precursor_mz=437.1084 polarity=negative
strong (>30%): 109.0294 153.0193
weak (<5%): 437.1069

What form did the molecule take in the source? [M-H]-
Possible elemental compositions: C26H24Cl2O2 (+0.8 ppm), C20H22O11 (-1.2 ppm), C12H25F2N4O7PS (+1.6 ppm), C19H25F3O4S2 (+2.4 ppm), C15H19FN10OS2 (-2.7 ppm); 145 CHNOPSFCl formulas within 5 ppm
Neutral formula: C20H22O11
Top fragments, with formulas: 153.0193 C7H5O4-, 109.0294 C6H5O2-
So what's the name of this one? Oreganol
Structure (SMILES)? OCC1OC(Oc2ccc(COC(=O)c3ccc(O)c(O)c3)cc2O)C(O)C(O)C1O
MS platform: Orbitrap ID-X
Which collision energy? stepped or merged NCE 20/30/60
